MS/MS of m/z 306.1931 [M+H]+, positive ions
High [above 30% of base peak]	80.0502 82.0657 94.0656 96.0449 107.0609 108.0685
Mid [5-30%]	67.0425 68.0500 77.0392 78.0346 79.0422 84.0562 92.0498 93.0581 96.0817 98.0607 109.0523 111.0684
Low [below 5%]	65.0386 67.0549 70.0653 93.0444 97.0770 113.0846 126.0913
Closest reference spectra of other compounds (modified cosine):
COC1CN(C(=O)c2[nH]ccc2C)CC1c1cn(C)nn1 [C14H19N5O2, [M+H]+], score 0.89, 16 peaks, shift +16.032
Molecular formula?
C15H23N5O2
Unsaturation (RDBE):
7
Predicted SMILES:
CCc1noc(C)c1CN1CC(OC)C(c2cn(C)nn2)C1
Which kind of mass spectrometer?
Bruker timsTOF Pro 2
Collision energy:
60 eV
Collision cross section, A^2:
173.2
